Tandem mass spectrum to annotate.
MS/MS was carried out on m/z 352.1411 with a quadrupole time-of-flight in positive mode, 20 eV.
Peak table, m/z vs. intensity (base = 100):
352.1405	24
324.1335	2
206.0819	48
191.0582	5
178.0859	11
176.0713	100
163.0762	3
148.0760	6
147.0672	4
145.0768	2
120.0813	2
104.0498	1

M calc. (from [M+H]+): 352.1411 - 1.0073 = 351.1338 Da
formula_candidates=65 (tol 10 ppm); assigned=C18H17N5O3; error=+1.9 ppm; rdbe=13
Proposed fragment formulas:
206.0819 C11H12NO3+, loss of C7H6N4
178.0859 C10H12NO2+, loss of C8H6N4O
176.0713 C10H10NO2+, loss of C8H8N4O
148.0760 C9H10NO+, loss of C9H8N4O2
147.0672 C7H7N4+, loss of C11H11NO3
Fragments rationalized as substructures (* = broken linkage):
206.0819 *C(C)C(=O)Nc1cc2c(cc1C)OCO2
147.0672 *n1nnc(-c2ccccc2)n1
Taken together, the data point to Cc1cc2c(cc1NC(=O)C(C)n1nnc(-c3ccccc3)n1)OCO2 (C18H17N5O3).
